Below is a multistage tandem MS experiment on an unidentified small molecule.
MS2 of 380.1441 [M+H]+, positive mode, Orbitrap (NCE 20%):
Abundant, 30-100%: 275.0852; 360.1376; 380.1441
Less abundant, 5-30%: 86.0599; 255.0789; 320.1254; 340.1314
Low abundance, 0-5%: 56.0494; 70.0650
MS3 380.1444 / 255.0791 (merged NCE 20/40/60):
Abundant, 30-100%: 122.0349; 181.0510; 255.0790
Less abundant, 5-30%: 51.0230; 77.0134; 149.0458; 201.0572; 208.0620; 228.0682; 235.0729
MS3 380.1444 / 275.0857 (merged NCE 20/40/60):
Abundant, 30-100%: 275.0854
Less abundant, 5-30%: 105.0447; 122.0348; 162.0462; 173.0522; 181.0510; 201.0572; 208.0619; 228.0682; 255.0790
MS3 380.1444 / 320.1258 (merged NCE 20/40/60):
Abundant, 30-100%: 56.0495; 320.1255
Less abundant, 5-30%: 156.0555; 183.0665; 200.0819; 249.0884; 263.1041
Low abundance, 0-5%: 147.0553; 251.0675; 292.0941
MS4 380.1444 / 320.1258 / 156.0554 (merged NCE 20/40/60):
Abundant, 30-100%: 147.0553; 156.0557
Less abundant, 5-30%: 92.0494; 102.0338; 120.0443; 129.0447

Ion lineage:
C16H17F3N7O+, minus C4H9F2NO gives C12H8FN6+
C16H17F3N7O+, minus C4H8FNO gives C12H9F2N6+
C16H17F3N7O+, minus F3H3 gives C16H14N7O+
- Which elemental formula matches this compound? C16H16F3N7O
- What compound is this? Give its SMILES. N#Cc1cnc(Nc2cc(NCC3CNCCO3)c(C(F)(F)F)cn2)cn1
